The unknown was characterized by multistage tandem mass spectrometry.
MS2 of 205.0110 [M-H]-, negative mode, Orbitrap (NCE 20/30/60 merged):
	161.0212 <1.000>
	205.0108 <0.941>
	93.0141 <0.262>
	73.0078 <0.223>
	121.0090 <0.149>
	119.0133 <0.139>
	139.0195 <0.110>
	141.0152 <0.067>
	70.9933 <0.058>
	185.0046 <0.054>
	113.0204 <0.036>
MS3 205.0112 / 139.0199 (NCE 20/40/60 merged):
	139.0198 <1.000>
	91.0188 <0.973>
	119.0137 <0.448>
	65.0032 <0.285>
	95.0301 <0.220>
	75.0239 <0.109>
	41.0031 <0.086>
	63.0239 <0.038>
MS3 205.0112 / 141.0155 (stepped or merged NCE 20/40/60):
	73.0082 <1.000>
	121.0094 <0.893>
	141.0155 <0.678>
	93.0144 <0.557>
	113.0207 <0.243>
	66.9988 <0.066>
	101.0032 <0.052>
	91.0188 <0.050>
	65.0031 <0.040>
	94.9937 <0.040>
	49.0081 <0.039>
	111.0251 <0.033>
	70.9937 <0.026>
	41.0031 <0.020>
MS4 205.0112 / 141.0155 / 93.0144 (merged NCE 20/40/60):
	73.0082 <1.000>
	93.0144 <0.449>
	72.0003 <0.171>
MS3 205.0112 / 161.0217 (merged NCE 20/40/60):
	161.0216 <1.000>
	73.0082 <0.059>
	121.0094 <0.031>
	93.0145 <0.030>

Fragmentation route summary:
C8H4F3O3-, minus CF2O gives C7H4FO2-
C8H4F3O3-, minus CHFO2 gives C7H3F2O-, minus CHFO gives C6H2F-
C8H4F3O3-, minus CO2 gives C7H4F3O-
1. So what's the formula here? C8H5F3O3
2. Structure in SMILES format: O=C(O)c1ccc(C(F)(F)F)c(O)c1
